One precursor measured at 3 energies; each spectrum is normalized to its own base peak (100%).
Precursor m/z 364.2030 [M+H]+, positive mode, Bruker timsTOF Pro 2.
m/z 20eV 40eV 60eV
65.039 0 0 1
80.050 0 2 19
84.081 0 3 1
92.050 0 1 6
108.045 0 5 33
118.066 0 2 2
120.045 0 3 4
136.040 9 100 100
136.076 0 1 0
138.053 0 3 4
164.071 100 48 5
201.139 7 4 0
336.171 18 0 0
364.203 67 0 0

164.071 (C9H10NO2+) rules the low-energy spectrum, and 136.040 (C7H6NO2+) rules the high-energy one.
1. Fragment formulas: 336.171 C20H22N3O2+; 164.071 C9H10NO2+; 136.040 C7H6NO2+; 108.045 C6H6NO+; 80.050 C5H6N+
2. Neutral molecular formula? C22H25N3O2
3. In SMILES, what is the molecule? CCOc1nc(C)ccc1C(=O)N1CCC(c2c[nH]c3ccccc23)CC1
4. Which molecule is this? 3-[1-(2-ethoxy-6-methylpyridine-3-carbonyl)piperidin-4-yl]-1H-indole
